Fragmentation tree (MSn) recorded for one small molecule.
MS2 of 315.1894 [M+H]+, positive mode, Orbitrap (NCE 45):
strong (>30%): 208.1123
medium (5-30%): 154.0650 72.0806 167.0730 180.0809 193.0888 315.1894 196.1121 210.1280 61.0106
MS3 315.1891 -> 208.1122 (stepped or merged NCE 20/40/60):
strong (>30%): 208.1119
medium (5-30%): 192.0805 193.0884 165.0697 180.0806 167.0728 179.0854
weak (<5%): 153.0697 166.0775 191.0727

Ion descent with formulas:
C19H27N2S+ -(C4H13NS)-> C15H14N+
1. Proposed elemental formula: C19H26N2S
2. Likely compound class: Quinolines and derivatives / Indoloquinolines
3. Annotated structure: CCCN1CC(CSC)CC2c3cccc4[nH]cc(c34)CC21
4. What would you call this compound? pergolide
